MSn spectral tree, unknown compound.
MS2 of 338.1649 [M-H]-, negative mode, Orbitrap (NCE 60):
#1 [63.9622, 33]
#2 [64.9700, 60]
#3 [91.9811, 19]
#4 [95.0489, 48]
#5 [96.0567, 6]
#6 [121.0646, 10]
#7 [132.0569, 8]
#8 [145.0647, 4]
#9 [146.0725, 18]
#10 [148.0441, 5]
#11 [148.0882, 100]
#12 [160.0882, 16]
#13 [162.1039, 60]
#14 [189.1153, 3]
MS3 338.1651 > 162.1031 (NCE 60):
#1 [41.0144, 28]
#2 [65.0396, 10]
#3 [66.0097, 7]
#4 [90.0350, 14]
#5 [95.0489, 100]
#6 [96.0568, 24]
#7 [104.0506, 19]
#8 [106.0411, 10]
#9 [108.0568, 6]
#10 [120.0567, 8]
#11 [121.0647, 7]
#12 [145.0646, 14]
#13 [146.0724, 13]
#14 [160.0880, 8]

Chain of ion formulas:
C15H24N5O2S- -(C6H12N2O2S)-> C9H12N3-
{"formula": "C15H25N5O2S", "smiles": "Cc1nc(C2CN(S(=O)(=O)N3CCCCC3)CC2C2CC2)n[nH]1"}
